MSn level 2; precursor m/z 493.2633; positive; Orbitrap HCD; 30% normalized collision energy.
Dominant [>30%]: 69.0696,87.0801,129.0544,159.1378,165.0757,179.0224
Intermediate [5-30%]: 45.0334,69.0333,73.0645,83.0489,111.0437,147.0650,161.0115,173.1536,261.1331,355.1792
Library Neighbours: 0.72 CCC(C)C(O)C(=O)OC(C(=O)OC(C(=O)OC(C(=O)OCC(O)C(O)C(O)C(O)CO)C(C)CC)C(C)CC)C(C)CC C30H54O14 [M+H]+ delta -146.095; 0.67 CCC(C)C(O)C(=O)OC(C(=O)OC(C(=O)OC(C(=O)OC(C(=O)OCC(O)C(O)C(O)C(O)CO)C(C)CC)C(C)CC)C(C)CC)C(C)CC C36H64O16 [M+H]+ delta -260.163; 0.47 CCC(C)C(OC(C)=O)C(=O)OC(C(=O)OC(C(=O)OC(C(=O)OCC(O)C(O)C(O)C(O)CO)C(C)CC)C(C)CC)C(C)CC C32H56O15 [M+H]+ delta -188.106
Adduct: [M+H-H2O]+
Formula: C23H42O12
Class: Organic acids and derivatives > Peptidomimetics > Depsipeptides
Smiles: CCC(C)C(O)C(=O)OC(C(=O)OC(C(=O)OCC(O)C(O)C(O)C(O)CO)C(C)CC)C(C)C
